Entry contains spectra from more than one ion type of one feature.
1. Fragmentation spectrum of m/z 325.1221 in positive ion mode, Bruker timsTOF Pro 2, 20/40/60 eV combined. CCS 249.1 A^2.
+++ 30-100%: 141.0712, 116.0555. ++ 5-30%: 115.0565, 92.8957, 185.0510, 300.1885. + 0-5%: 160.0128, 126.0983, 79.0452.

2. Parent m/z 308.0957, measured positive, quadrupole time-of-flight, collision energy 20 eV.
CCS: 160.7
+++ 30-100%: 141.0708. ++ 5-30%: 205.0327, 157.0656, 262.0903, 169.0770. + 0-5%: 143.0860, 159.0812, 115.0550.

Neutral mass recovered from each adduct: 307.0883 from 325.1221 as [M+NH4]+; 307.0884 from 308.0957 as [M+H]+.
Q: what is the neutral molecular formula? C15H17NO4S. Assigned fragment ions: from the [M+NH4]+ precursor, 141.0712 C11H9+. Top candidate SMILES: Cc1ccc2ccccc2c1S(=O)(=O)N(C)C(C)C(=O)O. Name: 2-(N-methyl-2-methylnaphthalene-1-sulfonamido)propanoic acid.
